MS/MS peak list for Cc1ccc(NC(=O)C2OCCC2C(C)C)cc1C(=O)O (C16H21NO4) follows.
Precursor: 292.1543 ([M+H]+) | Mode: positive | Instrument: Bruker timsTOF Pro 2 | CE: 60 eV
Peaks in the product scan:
67.0552	213	C5H7+
77.0396	999	C6H5+
79.0550	334	C6H7+
83.0862	493	C6H11+
91.0552	168	C7H7+
93.0575	140	C6H7N+
95.0855	181	C7H11+
104.0500	609	C7H6N+
106.0659	176	C7H8N+
130.0660	86	C9H8N+
131.0734	82	C9H9N+
132.0446	339	C8H6NO+
135.0451	126	C8H7O2+
143.0723	75
144.0812	122	C10H10N+
Collision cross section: 172.1
